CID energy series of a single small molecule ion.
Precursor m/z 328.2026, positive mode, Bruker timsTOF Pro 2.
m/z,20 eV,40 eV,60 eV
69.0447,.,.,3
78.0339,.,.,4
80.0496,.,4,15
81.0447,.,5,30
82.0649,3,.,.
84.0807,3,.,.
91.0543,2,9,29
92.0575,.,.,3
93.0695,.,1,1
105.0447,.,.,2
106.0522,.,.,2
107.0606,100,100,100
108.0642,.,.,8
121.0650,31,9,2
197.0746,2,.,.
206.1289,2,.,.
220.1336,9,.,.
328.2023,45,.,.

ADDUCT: [M+H]+
FORMULA: C19H25N3O2
SMILES: c1c(CN2CCC(OCc3ccccc3OC)CC2)cnn1C=C
